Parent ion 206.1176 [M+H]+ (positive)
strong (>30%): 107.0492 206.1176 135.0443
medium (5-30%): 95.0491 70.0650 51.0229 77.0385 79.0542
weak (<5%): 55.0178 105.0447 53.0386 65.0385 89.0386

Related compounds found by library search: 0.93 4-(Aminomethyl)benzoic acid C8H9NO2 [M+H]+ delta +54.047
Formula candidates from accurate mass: C12H15NO2 (+0.2 ppm), C5H15N7S (-3.1 ppm), C7H16ClN5 (+4.4 ppm)
Q: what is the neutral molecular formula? C12H15NO2
Formula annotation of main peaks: 135.0443 C8H7O2+, 107.0492 C7H7O+, 95.0491 C6H7O+
Annotated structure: O=C(O)c1ccc(CN2CCCC2)cc1
MS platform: Orbitrap ID-X, MSn scans merged into one pseudo-MS2
Which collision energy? stepped or merged NCE 20/30/40/45/60
